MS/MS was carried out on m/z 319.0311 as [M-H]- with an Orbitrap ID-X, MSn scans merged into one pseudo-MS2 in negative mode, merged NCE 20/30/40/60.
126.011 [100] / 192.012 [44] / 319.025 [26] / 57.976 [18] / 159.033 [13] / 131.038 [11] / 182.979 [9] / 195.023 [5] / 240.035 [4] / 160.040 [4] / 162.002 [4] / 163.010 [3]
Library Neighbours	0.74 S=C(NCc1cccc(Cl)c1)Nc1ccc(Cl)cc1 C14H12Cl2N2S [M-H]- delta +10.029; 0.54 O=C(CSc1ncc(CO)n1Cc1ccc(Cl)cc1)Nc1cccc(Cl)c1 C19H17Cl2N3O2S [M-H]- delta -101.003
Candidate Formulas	C15H13ClN2O2S (-0.8 ppm), C11H16Cl2F2O4 (-3.1 ppm), C17H14Cl2O2 (+4.0 ppm); 46 CHNOPSFCl formulas within 5 ppm
Formula	C15H13ClN2O2S
Fragments	192.012 C9H6NO2S-, 126.011 C6H5ClN-, 57.976 CNS-
Smiles	S=C(NCc1ccc2c(c1)OCO2)Nc1ccc(Cl)cc1
Name	1-(1,3-benzodioxol-5-ylmethyl)-3-(4-chlorophenyl)thiourea
